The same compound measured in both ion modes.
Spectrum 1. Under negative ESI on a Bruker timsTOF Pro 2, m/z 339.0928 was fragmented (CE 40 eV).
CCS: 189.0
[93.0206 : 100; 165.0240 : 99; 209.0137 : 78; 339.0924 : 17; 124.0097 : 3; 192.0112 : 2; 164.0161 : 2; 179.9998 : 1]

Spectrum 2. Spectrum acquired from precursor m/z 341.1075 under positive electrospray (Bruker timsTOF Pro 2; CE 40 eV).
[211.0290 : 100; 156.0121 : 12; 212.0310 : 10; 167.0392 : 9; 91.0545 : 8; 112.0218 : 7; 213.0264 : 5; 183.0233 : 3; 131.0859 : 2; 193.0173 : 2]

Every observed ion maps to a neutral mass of 340.1001 from 339.0928 as [M-H]-, 340.1002 from 341.1075 as [M+H]+.
FORMULA	C17H16N4O2S
FRAGMENTS	from the [M-H]- precursor, 209.0137 C7H5N4O2S-, 165.0240 C6H5N4S-
SMILES	s1c(-c2nnc[nH]2)nc(C)c1C(=O)OC1(Cc2ccccc2)CC1
NAME	1-benzylcyclopropyl 4-methyl-2-(4H-1,2,4-triazol-3-yl)-1,3-thiazole-5-carboxylate
